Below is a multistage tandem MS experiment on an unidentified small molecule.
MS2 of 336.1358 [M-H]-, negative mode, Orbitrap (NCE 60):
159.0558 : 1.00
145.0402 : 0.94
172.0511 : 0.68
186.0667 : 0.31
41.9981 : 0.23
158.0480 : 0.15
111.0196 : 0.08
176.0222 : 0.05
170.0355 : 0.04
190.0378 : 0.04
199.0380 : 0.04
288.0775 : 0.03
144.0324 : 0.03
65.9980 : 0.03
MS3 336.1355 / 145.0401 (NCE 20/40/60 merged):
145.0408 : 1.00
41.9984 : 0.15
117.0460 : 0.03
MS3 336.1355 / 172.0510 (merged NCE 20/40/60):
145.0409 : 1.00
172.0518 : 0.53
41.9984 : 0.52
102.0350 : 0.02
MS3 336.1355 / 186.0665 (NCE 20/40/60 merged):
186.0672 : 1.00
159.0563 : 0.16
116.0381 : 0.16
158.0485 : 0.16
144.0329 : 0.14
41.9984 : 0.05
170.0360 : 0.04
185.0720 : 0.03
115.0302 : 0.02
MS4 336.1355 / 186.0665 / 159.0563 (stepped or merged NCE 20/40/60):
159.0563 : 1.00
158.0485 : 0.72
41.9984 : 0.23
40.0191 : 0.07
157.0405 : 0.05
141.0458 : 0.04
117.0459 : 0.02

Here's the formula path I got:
C19H18N3O3-, minus C11H13NO2 gives C8H5N2O-
C19H18N3O3-, minus C10H12O2 gives C9H6N3O-
C19H18N3O3-, minus C9H10O2 gives C10H8N3O-, minus CHN gives C9H7N2O-
{"formula": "C19H19N3O3", "smiles": "COCc1cccc(C(=O)N(C)Cc2nc(=O)c3ccccc3[nH]2)c1"}
